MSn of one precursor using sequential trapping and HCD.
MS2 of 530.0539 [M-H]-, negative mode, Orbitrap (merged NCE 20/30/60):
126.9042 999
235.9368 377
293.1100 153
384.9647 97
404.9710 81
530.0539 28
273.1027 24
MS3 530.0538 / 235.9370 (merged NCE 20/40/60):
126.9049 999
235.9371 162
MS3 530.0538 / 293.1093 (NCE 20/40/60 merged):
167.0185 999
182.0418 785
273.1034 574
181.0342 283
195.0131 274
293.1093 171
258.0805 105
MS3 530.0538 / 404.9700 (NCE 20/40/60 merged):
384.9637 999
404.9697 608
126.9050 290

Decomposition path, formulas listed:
C21H20F3IN3O2-, minus C15H16F2N2O2 gives C6H4FIN-
C21H20F3IN3O2-, minus C4H12FNO2 gives C17H8F2IN2-
Formula	C21H21F3IN3O2
Class	Benzoic acids and derivatives
Smiles	O=C(c1ccc(F)c(F)c1Nc1ccc(I)cc1F)N1CC(O)(C2CCCCN2)C1
Name	Cobimetinib
